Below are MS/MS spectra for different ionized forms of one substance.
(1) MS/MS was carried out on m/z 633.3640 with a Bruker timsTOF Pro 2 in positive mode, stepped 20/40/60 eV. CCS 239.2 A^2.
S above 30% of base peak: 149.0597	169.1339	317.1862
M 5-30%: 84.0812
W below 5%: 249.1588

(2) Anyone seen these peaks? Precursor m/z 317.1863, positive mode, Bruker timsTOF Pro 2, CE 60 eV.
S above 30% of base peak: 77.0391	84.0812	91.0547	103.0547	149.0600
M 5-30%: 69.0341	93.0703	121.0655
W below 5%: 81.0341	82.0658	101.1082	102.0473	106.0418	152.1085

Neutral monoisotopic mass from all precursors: 316.1784 from 633.3640 as [2M+H]+; 316.1790 from 317.1863 as [M+H]+.
Formula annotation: C18H24N2O3
What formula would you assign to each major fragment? from the [2M+H]+ precursor, 317.1862 C18H25N2O3+, 169.1339 C9H17N2O+, 149.0597 C9H9O2+, 84.0812 C5H10N+
Inferred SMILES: CCc1ccc(O)c(C(=O)N2CCC(NC(=O)C3CC3)CC2)c1
Putative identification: N-[1-(5-ethyl-2-hydroxybenzoyl)piperidin-4-yl]cyclopropanecarboxamide
